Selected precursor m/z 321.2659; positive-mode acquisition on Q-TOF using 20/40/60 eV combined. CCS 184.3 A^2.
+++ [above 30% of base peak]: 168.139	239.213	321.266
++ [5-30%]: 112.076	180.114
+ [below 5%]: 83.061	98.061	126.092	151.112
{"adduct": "[M+H]+", "neutral_mass": "320.2576", "formula": "C18H32N4O", "rdbe": "5", "name": "N-[2-methyl-3-(2-methyl-1H-imidazol-1-yl)propyl]-2-(2-methylpropyl)piperidine-1-carboxamide", "smiles": "Cc1nccn1CC(C)CNC(=O)N1CCCCC1CC(C)C"}
